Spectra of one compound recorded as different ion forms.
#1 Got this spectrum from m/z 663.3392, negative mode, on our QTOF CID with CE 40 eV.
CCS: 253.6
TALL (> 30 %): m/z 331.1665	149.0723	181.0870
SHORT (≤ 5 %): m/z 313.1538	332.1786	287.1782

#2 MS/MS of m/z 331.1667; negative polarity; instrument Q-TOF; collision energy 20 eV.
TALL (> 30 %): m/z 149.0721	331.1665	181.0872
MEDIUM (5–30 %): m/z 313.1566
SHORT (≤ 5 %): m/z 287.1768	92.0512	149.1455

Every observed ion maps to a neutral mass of 332.1732 from 663.3392 as [2M-H]-; 332.1740 from 331.1667 as [M-H]-.
- What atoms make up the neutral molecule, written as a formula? C18H24N2O4
- Major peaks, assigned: from the [M-H]- precursor, 313.1566 C18H21N2O3-, 287.1768 C17H23N2O2-, 181.0872 C10H13O3-, 149.0721 C8H9N2O-, 92.0512 C6H6N-
- Inferred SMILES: CNC(=O)c1ccc(NC(=O)CC2(C(=O)O)CCCCCC2)cc1
- Name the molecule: 1-({[4-(methylcarbamoyl)phenyl]carbamoyl}methyl)cycloheptane-1-carboxylic acid
